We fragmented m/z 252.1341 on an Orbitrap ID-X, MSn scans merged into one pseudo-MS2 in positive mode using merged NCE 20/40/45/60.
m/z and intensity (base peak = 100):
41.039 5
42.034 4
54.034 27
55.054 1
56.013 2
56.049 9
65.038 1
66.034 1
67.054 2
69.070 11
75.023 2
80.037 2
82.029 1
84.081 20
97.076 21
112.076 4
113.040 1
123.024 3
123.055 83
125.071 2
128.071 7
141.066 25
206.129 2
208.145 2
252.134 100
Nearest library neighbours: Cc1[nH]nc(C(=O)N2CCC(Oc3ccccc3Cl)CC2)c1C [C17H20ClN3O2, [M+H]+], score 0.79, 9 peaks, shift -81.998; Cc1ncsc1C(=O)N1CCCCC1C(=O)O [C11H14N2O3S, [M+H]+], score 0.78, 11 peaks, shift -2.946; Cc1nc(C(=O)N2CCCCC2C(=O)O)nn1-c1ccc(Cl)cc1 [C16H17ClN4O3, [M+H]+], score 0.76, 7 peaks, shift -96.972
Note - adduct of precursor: [M+H]+
Possible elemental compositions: C10H19F2N3S (+0.2 ppm), C12H17N3O3 (-0.7 ppm), C7H18ClN7O (+2.7 ppm)
Molecular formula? C12H17N3O3
For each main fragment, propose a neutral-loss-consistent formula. 123.055 C6H7N2O+, 97.076 C5H9N2+, 54.034 C3H4N+
Do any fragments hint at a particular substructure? 84.081 = tetrahydropyridinium (piperidine type)
Structure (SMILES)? c1c(C)nn(C)c1C(=O)N1CCCCC1C(=O)O
